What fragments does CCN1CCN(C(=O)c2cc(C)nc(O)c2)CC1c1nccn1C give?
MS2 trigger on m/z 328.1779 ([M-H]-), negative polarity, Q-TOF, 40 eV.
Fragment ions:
mz 328.178 RelativeIntensity 999; mz 108.046 RelativeIntensity 538; mz 107.039 RelativeIntensity 217
mz 122.061 RelativeIntensity 153; mz 216.078 RelativeIntensity 130; mz 163.054 RelativeIntensity 122
mz 246.120 RelativeIntensity 108; mz 161.043 RelativeIntensity 93; mz 108.052 RelativeIntensity 69
mz 81.046 RelativeIntensity 59; mz 300.180 RelativeIntensity 55; mz 133.038 RelativeIntensity 52
mz 160.040 RelativeIntensity 48; mz 193.096 RelativeIntensity 48; mz 165.072 RelativeIntensity 45
mz 163.047 RelativeIntensity 44; mz 241.070 RelativeIntensity 32
Ion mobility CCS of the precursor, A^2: 180.8
